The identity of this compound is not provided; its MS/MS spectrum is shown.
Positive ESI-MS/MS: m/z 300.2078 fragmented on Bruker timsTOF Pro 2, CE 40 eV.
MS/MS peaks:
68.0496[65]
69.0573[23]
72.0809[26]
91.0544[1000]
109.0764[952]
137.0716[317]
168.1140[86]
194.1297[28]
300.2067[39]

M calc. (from [M+H]+): 300.2078 - 1.0073 = 299.2005 Da
11 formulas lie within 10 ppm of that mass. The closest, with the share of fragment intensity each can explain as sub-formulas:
C15H26FN3O2 -1.3 ppm, 100%
C18H25N3O +2.5 ppm, 100%
C15H29N3OS -8.7 ppm, 100%
Rather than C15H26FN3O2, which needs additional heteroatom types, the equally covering C18H25N3O is selected (+2.5 ppm, RDBE 8).
Proposed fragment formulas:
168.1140 C8H14N3O+, loss of C10H12
137.0716 C7H9N2O+, loss of C11H17N
109.0764 C6H9N2+, loss of C12H17NO
91.0544 C7H7+, loss of C11H19N3O; benzyl/tropylium
68.0496 C4H6N+, loss of C14H20N2O
Confirmed: CCC(Cc1ccccc1)N(C)C(=O)Cc1cn(C)nc1C (C18H25N3O).
